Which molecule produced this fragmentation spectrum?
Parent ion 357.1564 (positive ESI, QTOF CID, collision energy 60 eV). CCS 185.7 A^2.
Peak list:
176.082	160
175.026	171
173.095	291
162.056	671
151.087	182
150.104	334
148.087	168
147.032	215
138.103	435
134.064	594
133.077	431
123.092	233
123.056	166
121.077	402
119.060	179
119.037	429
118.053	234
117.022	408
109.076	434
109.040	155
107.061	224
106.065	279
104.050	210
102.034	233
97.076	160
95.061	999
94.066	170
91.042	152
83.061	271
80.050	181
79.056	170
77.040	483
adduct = [M+H]+
neutral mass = 356.1485
fragments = 162.056 C9H8NO2+, 138.103 C7H12N3+, 109.076 C6H9N2+, 95.061 C5H7N2+, 77.040 C6H5+
formula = C18H20N4O4
groups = amide; methoxy; benzene ring; pyrazole
smiles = COc1ccc2onc(CC(=O)NC3CCOC3c3ccnn3C)c2c1
